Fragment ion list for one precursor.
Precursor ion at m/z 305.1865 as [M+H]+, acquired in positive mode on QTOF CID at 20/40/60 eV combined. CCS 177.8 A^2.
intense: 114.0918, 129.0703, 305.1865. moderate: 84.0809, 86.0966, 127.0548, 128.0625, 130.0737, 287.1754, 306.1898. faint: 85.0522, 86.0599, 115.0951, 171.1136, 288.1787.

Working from [M+H]+: M = 305.1865 - 1.0073 = 304.1792 Da.
Within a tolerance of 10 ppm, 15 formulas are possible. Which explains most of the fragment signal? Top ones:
C17H24N2O3 +1.7 ppm, 83%
C11H25N6O2P +5.1 ppm, 33%
C15H21FN6 -6.4 ppm, 62%
C10H21FN8O2 +6.8 ppm, 44%
m/z 171.1136 cannot arise from C15H21FN6, but from C17H24N2O3 it is readily C8H15N2O2+.
Since C17H24N2O3 explains more fragment intensity than any rival, it was chosen (+1.7 ppm, RDBE 7).
With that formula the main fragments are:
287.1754 C17H23N2O2+, loss of water (H2O)
171.1136 C8H15N2O2+, loss of C9H10O
129.0703 C10H9+, loss of C7H16N2O3
128.0625 C10H8+, loss of C7H17N2O3
127.0548 C10H7+, loss of C7H18N2O3
114.0918 C6H12NO+, loss of C11H13NO2
86.0966 C5H12N+, loss of C12H13NO3
84.0809 C5H10N+, loss of C12H15NO3
The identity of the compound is CCN1CCOC(C(=O)NCC2(O)Cc3ccccc3C2)C1, formula C17H24N2O3.
